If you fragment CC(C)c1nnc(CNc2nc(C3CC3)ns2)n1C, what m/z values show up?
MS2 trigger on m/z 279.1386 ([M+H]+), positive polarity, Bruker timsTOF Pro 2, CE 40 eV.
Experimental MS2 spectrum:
138.1033	100	C7H12N3+
154.0442	61	C6H8N3S+
126.1032	48	C6H12N3+
84.0811	36
100.0220	21
111.0795	16	C5H9N3+
95.0731	15
94.0653	13
CCS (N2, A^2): 168.4
